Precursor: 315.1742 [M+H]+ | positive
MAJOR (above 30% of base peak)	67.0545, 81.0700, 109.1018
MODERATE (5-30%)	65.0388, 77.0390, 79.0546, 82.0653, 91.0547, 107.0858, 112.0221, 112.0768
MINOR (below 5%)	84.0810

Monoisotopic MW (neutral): 314.1664. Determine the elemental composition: C15H26N2O3S. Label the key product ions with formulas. 109.1018 C8H13+; 81.0700 C6H9+; 67.0545 C5H7+. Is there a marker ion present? 84.0810 = tetrahydropyridinium (piperidine type). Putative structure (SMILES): CNC(=O)C1CCN(S(=O)(=O)CC23CCC(CC2)C3)CC1. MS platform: Bruker timsTOF Pro 2. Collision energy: 60 eV. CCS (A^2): 174.5.
